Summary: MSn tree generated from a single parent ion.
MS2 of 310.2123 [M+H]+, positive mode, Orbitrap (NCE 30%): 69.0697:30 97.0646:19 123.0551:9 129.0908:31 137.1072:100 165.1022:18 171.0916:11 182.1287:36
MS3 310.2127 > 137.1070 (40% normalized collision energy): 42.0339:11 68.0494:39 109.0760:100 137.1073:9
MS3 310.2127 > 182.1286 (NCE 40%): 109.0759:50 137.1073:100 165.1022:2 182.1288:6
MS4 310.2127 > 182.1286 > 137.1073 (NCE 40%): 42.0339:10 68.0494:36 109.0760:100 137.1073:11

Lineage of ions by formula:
C16H28N3O3+ -(C8H15NO3)-> C8H13N2+
C16H28N3O3+ -(C7H12O2)-> C9H16N3O+ -(CH3NO)-> C8H13N2+
Formula: C16H27N3O3
Smiles: CCn1nc(C)c(CC(=O)NC(C)(C)CCC(=O)OC)c1C
